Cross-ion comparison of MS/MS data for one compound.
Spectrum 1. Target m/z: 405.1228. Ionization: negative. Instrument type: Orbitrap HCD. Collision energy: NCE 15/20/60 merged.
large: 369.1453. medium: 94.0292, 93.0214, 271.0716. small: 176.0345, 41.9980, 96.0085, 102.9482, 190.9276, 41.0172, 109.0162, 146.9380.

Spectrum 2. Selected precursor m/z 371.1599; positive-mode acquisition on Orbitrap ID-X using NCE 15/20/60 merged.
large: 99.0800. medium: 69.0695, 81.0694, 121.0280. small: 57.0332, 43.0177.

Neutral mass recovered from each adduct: 370.1534 from 405.1228 as [M+Cl]-, 370.1526 from 371.1599 as [M+H]+.
1. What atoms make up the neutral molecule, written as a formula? C20H22N2O5
2. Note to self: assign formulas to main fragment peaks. from the [M+H]+ precursor, 121.0280 C7H5O2+, 99.0800 C6H11O+, 81.0694 C6H9+, 69.0695 C5H9+, 57.0332 C3H5O+
3. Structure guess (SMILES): COC(=O)c1ccc(NC(=O)c2ccnc(OCC3CCOCC3)c2)cc1
